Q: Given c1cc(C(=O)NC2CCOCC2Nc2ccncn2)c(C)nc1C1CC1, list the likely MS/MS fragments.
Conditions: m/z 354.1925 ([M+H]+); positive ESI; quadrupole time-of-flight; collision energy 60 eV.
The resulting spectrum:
Minor, 0-5%: 103.0549 [C8H7+] | Intermediate, 5-30%: 77.0395 [C6H5+],96.0559 [C4H6N3+],104.0504 [C7H6N+],105.0709,108.0567 [C5H6N3+],115.0550 [C9H7+],130.0662 [C9H8N+],131.0735 [C9H9N+],160.0769 [C10H10NO+] | Dominant, 30-100%: 117.0580 [C8H7N+],132.0814 [C9H10N+]
